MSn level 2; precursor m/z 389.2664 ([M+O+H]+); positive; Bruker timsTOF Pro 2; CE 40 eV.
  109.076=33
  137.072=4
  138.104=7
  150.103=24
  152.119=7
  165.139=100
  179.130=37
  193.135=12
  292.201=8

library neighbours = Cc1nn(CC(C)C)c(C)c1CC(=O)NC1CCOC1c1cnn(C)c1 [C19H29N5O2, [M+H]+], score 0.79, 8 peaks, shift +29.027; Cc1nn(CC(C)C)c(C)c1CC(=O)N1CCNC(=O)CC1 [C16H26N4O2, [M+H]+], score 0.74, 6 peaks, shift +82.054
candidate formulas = C20H32N6O (+1.2 ppm), C14H34F2N6O3 (-4.9 ppm), C22H38F2S (-5.4 ppm); 19 CHNOPSFCl formulas within 10 ppm
formula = C20H32N6O
fragments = 193.135 C11H17N2O+, 179.130 C9H15N4+, 165.139 C10H17N2+, 150.103 C8H12N3+, 109.076 C6H9N2+
rdbe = 8
smiles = CCc1nc(C2CCN(C(=O)Cc3c(C)nn(CC(C)C)c3C)CC2)n[nH]1
